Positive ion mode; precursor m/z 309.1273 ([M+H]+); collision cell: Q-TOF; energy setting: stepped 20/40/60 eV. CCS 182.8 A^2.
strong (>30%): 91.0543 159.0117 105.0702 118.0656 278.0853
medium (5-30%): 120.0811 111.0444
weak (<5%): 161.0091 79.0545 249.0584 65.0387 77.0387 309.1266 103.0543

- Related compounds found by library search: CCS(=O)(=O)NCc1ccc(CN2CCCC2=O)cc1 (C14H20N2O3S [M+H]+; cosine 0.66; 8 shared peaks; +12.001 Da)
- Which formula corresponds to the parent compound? C15H20N2O3S
- Annotate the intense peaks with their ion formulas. 159.0117 C6H7O3S+, 105.0702 C8H9+, 91.0543 C7H7+
- What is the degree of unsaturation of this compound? 7
- Elucidated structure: CNCc1ccc(CNS(=O)(=O)c2cc(C)oc2C)cc1
